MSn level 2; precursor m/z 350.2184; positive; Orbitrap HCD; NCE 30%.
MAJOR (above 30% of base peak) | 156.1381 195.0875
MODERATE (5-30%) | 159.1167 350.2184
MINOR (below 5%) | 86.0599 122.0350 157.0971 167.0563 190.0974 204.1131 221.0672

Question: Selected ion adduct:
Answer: [M+H]+
Question: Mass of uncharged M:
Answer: 349.2114
Question: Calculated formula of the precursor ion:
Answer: C17H28N5O3+
Question: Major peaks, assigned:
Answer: 195.0875 C8H11N4O2+; 156.1381 C9H18NO+
Question: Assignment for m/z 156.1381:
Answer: C9H18NO+
Question: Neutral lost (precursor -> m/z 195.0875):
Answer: C9H17NO
Question: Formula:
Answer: C17H27N5O3
Question: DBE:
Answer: 7
Question: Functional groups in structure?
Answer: amide, urea, piperidine, pyrazole
Question: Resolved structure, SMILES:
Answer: CN(C)C(=O)Cn1ccc(NC(=O)N2CCC3(CCOCC3)CC2)n1
